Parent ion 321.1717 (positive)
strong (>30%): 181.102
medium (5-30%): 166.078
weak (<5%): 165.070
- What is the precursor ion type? [M+H]+
- Computed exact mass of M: 320.1637
- So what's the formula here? C19H20N4O
- Which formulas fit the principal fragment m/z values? 181.102 C14H13+, 166.078 C13H10+, 165.070 C13H9+
- Does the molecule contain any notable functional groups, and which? amide, benzene ring
- What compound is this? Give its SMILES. Cc1cccc(-c2cccc(CNC(=O)CCn3cncn3)c2)c1
- Which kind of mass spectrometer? Bruker timsTOF Pro 2
- Which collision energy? 40 eV
- Collision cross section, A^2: 170.7
